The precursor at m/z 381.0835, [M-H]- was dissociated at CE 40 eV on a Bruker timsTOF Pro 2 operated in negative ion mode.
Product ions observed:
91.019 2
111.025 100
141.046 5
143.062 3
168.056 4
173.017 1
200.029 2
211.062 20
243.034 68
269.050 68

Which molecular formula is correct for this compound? C19H15FN4O2S. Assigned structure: O=c1[nH]c(SCCOc2ccc(F)cc2)nc2c1cnn2-c1ccccc1.
